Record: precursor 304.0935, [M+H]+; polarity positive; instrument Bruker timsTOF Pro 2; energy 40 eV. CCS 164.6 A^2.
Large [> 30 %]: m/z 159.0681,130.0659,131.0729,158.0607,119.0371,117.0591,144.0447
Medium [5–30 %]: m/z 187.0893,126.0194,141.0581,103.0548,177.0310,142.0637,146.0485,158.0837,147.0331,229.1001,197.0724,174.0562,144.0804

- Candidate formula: C14H13N3O5
- Best-matching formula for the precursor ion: C14H14N3O5+
- Determine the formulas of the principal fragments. 159.0681 C10H9NO+, 131.0729 C9H9N+, 130.0659 C9H8N+
- Substructures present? amide, methoxy, nitro, benzene ring
- Deduced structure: COc1cc(C(=O)N2CCCc3ccc([N+](=O)[O-])cc32)on1
